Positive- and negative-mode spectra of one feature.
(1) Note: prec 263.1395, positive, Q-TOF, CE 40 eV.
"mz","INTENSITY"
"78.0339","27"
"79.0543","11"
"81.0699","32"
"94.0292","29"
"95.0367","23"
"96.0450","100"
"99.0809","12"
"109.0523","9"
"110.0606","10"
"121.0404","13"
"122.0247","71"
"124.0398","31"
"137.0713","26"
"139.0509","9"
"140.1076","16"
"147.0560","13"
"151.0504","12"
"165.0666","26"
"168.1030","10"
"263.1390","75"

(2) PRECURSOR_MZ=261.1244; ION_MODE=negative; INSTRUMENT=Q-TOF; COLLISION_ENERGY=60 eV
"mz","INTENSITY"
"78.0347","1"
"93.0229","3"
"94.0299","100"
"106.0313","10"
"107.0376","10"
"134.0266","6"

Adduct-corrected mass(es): 262.1322 from 263.1395 as [M+H]+; 262.1317 from 261.1244 as [M-H]-.
- What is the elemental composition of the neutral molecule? C14H18N2O3
- Interpreted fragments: from the [M-H]- precursor, 134.0266 C7H4NO2-, 107.0376 C6H5NO-, 106.0313 C6H4NO-, 94.0299 C5H4NO-
- SMILES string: O=C(c1cc[nH]c(=O)c1)N1CCOC2(CCCC2)C1
